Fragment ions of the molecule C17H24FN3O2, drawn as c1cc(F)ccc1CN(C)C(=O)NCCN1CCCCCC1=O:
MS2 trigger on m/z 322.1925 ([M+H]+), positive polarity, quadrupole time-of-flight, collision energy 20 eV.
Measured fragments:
peaks = [(109.046, 10, "C7H6F+"), (139.124, 4, "C8H15N2+"), (140.088, 32, "C8H11FN+"), (140.108, 6, "C8H14NO+"), (165.103, 6), (183.114, 100, "C9H15N2O2+"), (322.193, 4, "C17H25FN3O2+")]
CCS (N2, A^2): 178.4
